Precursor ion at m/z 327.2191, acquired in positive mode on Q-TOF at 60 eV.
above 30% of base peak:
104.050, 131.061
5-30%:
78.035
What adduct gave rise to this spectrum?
[M+H]+
Proposed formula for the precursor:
C19H27N4O+
Fragment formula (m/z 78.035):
C5H4N+
Chemical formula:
C19H26N4O
Annotated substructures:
amide; secondary amine; pyridine; piperidine; pyrazole
Write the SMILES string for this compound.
n12ccccc1c(CNC1CCC(C(=O)N3CCCCC3)C1)cn2
